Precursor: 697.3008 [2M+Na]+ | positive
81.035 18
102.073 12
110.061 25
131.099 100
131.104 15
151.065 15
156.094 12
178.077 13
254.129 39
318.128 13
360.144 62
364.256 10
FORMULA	C15H20FN5O3
FRAGMENTS	360.144 C15H20FN5NaO3+, 254.129 C12H17FN3O2+, 178.077 C9H9FN3+, 151.065 C6H9FN2Na+, 131.099 C6H12FN2+
GROUPS	tertiary amine, urea, pyrrolidine, furan
SMILES	O=C(NCc1ccco1)NCC1CC(F)CN1Cc1noc(C)n1
INSTRUMENT	Bruker timsTOF Pro 2
COLLISION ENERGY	60 eV
CCS	244.5
